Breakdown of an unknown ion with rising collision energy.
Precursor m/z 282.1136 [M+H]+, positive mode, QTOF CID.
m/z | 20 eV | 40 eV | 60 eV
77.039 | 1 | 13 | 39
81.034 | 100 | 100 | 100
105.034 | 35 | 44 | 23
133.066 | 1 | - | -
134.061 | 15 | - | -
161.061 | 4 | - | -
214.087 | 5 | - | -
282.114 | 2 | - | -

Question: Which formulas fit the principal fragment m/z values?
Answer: 134.061 C8H8NO+; 105.034 C7H5O+; 81.034 C5H5O+; 77.039 C6H5+
Question: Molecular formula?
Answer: C17H15NO3
Question: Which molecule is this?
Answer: N,N-bis[(furan-2-yl)methyl]benzamide
Question: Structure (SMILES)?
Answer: O=C(c1ccccc1)N(Cc1ccco1)Cc1ccco1
